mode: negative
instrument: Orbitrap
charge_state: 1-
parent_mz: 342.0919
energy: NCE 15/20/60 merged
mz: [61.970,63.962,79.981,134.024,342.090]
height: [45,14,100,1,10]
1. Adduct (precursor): [M-H]-
2. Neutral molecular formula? C17H17N3O3S
3. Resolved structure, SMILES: COc1ccc2c(-c3ccc(CNS(N)(=O)=O)cc3)ccnc2c1
4. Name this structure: Enpp-1-IN-1
